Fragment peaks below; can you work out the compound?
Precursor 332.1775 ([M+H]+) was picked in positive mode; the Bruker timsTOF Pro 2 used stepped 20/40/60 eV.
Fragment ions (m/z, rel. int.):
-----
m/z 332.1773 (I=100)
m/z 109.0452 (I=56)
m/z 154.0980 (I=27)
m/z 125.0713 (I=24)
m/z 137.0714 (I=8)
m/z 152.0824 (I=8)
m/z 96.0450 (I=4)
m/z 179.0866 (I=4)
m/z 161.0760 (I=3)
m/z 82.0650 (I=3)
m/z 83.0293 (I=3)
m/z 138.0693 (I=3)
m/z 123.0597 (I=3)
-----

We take [M+H]+, so the intact neutral weighs 332.1775 - 1.0073 = 331.1702 Da.
Of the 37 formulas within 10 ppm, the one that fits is C18H22FN3O2 (+1.9 ppm, RDBE 9).
Observed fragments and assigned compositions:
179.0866 C11H12FO+, loss of C7H11N3O
161.0760 C11H10F+, loss of C7H13N3O2
154.0980 C7H12N3O+, loss of C11H11FO
152.0824 C7H10N3O+, loss of C11H13FO
137.0714 C7H9N2O+, loss of C11H14FNO
125.0713 C6H9N2O+, loss of C12H14FNO
109.0452 C7H6F+, loss of C11H17N3O2; fluorobenzyl
Substructures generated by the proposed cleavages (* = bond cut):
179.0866 *C(=O)CC(C)Cc1cccc(F)c1
154.0980 *N1CCc2c(O)nn(C)c2C1
152.0824 *N1CCc2c(O)nn(C)c2C1
137.0714 *CCc1c(O)nn(C)c1C*
Final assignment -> 4-(3-fluorophenyl)-1-{3-hydroxy-1-methyl-1H,4H,5H,6H,7H-pyrazolo[3,4-c]pyridin-6-yl}-3-methylbutan-1-one, C18H22FN3O2, CC(CC(=O)N1CCc2c(O)nn(C)c2C1)Cc1cccc(F)c1
